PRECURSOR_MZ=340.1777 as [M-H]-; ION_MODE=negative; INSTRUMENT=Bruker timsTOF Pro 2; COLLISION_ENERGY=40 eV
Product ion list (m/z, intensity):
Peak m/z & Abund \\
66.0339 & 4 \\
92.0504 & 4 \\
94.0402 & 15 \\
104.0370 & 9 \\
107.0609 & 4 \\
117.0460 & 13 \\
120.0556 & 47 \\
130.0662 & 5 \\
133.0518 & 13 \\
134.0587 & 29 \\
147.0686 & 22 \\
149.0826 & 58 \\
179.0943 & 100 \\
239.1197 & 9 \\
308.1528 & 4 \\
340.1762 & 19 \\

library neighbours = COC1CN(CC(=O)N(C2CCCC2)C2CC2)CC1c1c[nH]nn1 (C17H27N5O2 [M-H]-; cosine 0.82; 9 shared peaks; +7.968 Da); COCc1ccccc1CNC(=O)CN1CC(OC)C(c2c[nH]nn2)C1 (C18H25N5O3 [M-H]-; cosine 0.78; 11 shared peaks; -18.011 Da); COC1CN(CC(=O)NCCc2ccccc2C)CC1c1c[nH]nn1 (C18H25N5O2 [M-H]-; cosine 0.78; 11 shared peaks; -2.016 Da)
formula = C18H23N5O2
smiles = COC1CN(CC(=O)N2CCc3ccccc3C2)CC1c1c[nH]nn1
